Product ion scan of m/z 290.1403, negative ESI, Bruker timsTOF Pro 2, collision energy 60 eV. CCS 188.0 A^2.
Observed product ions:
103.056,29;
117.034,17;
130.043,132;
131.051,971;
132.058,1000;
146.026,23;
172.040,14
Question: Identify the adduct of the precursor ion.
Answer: [M-H]-
Question: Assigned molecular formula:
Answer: C16H21NO4
Question: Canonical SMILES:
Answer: CCCCN1C(=O)CC(C(=O)O)C1c1ccc(OC)cc1
Question: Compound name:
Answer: 1-butyl-2-(4-methoxyphenyl)-5-oxopyrrolidine-3-carboxylic acid
